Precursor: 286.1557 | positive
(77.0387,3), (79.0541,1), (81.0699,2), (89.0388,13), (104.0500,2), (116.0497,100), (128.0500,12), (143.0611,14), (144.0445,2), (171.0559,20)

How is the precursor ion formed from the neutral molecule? [M+H]+
Neutral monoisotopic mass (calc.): 285.1477
Candidate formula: C16H19N3O2
Give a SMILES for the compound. O=C(NCC1(CO)CCC1)c1c[nH]c(-c2ccccc2)n1
Which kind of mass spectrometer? Bruker timsTOF Pro 2
CE: 60 eV
CCS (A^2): 174.9
